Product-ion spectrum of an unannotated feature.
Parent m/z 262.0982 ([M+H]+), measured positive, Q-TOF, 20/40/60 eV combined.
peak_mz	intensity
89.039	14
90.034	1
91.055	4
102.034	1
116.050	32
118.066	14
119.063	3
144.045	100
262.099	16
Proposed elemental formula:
C16H11N3O
Can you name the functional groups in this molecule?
amide, nitrile, benzene ring, indole
Connectivity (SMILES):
N#Cc1ccc(NC(=O)c2c[nH]c3ccccc23)cc1
What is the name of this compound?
N-(4-cyanophenyl)-1H-indole-3-carboxamide
